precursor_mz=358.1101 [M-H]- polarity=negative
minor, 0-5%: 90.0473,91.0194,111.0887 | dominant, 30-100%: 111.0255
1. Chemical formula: C19H18FNO5
2. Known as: 4-{3-[(3-fluorophenoxy)methyl]benzoyl}morpholine-3-carboxylic acid
3. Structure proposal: O=C(O)C1COCCN1C(=O)c1cccc(COc2cccc(F)c2)c1
4. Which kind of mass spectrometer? Bruker timsTOF Pro 2
5. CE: 60 eV
6. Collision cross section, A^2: 180.9
